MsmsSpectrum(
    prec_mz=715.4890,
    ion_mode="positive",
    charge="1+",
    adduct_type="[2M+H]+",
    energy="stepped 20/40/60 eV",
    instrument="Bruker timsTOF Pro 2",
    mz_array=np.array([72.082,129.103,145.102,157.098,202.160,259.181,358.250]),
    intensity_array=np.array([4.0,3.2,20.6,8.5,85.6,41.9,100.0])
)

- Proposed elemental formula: C21H31N3O2
- RDBE: 8
- Contained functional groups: amide, primary amine, benzene ring
- Identify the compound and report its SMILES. C(=O)(NCC(=O)N(C1CC1)C1CC(c2ccccc2C)C1)C(N)C(C)C
